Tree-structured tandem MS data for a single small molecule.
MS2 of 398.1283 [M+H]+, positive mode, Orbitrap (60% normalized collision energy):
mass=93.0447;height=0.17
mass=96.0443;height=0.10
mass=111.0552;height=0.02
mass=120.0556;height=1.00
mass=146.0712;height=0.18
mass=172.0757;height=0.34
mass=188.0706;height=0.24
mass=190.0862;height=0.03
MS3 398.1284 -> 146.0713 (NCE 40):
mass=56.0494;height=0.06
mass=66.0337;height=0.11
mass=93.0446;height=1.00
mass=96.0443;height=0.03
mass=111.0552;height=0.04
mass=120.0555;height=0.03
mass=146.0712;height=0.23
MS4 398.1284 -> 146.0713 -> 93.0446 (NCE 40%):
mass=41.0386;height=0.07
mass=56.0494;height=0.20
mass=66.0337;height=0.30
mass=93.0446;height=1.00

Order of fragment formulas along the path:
C19H20N5O3S+ -(C11H12N2O3S)-> C8H8N3+ -(C3H3N)-> C5H5N2+
Based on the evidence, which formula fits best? C19H19N5O3S
Proposed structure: CC(NS(=O)(=O)c1cc2c3c(c1)CC(=O)N3CCC2)c1nnc2ccccn12
